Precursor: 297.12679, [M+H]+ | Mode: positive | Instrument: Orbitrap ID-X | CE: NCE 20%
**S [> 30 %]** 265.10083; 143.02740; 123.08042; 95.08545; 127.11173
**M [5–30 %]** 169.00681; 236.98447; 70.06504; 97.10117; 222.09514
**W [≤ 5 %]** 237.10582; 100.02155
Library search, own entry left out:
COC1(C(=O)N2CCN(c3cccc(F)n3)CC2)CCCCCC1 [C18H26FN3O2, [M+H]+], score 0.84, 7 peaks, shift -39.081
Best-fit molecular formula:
C14H20N2O3S
Main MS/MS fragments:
265.10083 C13H17N2O2S+; 143.02740 C5H7N2OS+; 123.08042 C8H11O+
Resolved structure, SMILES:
COC1(C(=O)Nc2csc(C(N)=O)c2)CCCCCC1
